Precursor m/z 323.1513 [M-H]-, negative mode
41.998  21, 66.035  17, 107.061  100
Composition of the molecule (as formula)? C18H20N4O2. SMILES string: Cc1ccc(N2CC(NC(=O)Nc3cccc(C)n3)CC2=O)cc1. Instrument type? Orbitrap ID-X, MSn scans merged into one pseudo-MS2. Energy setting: NCE 15/20/40/60 merged.
